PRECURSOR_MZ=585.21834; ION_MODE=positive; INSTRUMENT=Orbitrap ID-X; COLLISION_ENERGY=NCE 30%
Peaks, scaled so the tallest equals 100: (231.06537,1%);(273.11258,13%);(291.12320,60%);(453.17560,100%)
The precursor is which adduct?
[M+H]+
What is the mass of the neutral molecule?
584.2105
Formulas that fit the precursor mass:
C27H36O14 (+1.0 ppm), C24H43Cl2N4O4PS (-1.5 ppm), C27H38FN2O7PS (-1.8 ppm), C22H42F2O11S2 (-4.4 ppm), C17H37Cl2F2N10O4P (+4.9 ppm); 333 CHNOPSFCl formulas within 5 ppm
Based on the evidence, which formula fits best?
C27H36O14
What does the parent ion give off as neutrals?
C5H8O4 (an anhydropentose) to 453.17560
Structural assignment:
COc1c2c(cc3oc(C)cc(=O)c13)OC(C(C)(C)OC1OC(COC3OCC(O)(CO)C3O)C(O)C(O)C1O)C2
